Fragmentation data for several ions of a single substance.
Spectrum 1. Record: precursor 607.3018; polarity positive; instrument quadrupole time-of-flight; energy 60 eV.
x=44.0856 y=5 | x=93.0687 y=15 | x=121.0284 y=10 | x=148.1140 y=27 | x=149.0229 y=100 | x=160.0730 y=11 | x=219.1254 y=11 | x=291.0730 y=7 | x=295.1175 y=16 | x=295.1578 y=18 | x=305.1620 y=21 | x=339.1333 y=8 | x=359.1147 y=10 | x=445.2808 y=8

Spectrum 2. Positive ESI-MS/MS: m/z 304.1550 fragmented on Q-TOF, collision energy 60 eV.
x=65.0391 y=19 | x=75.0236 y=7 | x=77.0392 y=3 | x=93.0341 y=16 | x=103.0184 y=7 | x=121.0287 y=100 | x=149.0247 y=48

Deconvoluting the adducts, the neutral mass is 303.1473 from 607.3018 as [2M+H]+; 303.1477 from 304.1550 as [M+H]+.
1. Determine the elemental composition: C17H21NO4
2. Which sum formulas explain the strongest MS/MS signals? from the [2M+H]+ precursor, 219.1254 C13H17NO2+, 149.0229 C8H5O3+, 148.1140 C10H14N+, 121.0284 C7H5O2+, 93.0687 C7H9+
3. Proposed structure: O=C(O)c1cccc(C(=O)N2CCC(C3CCCO3)CC2)c1
